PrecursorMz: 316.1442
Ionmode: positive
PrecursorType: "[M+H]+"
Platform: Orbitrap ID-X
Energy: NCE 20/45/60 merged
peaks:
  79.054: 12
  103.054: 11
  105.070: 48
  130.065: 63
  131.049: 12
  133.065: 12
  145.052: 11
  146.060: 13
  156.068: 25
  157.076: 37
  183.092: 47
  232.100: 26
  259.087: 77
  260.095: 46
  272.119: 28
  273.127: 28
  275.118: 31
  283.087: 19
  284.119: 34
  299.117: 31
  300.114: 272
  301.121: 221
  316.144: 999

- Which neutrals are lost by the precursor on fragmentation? CH3 (a methyl radical) to 301.121, H3N (ammonia) to 299.117, CH4O (methanol) to 284.119
- Molecular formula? C20H17N3O
- Note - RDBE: 14
- Substructure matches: methoxy, benzene ring, pyrazole, pyrimidine
- Chemical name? 7-(2-methoxyphenyl)-2-methyl-3-phenylpyrazolo[1,5-a]pyrimidine
- What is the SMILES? COc1ccccc1-c1ccnc2c(-c3ccccc3)c(C)nn12
